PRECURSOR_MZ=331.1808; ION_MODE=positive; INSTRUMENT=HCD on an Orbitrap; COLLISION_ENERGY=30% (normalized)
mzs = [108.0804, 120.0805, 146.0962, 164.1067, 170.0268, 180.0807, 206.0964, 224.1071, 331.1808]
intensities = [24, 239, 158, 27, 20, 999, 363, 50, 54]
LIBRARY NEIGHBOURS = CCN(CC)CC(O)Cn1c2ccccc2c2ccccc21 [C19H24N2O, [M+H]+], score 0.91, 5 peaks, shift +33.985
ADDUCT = [M+H]+
FORMULA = C22H22N2O
SMILES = Cc1ccc(NCC(O)Cn2c3ccccc3c3ccccc32)cc1
NAME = 1-(9H-carbazol-9-yl)-3-[(4-methylphenyl)amino]propan-2-ol
